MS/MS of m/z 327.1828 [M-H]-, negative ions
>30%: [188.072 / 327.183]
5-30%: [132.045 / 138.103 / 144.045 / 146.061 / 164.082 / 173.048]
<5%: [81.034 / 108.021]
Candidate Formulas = C18H24N4O2 (+0.5 ppm), C11H24N10S (-1.6 ppm), C15H25FN4O3 (-3.0 ppm), C12H26F2N4O4 (-6.5 ppm); 30 CHNOPSFCl formulas within 10 ppm
Formula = C18H24N4O2
Smiles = COc1cccc2c1CCN(C(=O)Nc1cnn(CC(C)C)c1)C2
Instrument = Bruker timsTOF Pro 2
Collision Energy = 20/40/60 eV combined
Ccs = 193.2
